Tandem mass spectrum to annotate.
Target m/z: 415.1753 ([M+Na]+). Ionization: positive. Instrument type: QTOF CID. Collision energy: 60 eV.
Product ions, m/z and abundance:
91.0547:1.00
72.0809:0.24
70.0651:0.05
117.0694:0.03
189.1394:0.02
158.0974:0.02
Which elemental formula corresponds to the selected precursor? C22H24N4NaO3+
Which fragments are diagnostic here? 91.0547 = benzyl/tropylium, 70.0651 = pyrrolinium (proline/pyrrolidine immonium)
What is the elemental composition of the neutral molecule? C22H24N4O3
Proposed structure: COc1ccc(-c2nc(CN(C)C3CCN(Cc4ccccc4)C3=O)no2)cc1
